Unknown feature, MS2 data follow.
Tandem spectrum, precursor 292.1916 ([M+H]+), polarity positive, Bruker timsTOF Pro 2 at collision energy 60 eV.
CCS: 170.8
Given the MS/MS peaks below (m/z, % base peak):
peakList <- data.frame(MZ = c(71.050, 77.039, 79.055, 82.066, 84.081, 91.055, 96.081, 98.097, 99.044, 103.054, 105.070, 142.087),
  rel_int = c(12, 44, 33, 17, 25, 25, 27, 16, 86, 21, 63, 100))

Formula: C17H25NO3
Rdbe: 6
Groups: carboxylic acid, tertiary amine, benzene ring, piperidine
Smiles: Cc1ccc(OCCCN2CCCC(C(=O)O)C2)cc1C
Name: 1-[3-(3,4-dimethylphenoxy)propyl]piperidine-3-carboxylic acid
